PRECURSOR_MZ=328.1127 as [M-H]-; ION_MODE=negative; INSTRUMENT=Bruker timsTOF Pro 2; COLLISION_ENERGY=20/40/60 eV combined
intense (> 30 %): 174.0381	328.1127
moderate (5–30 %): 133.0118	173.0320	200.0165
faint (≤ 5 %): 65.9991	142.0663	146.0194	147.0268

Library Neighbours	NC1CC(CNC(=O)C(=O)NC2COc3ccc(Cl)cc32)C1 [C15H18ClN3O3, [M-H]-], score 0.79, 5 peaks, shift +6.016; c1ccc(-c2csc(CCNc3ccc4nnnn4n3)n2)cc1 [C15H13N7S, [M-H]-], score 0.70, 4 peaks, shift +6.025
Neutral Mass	329.1198
Formula	C17H19N3O2S
Fragments	200.0165 C11H6NOS-, 174.0381 C10H8NS-, 173.0320 C10H7NS-
Groups	amide; benzene ring; thiazole
Smiles	CN(C)C(=O)C1(NC(=O)Cc2nc(-c3ccccc3)cs2)CC1
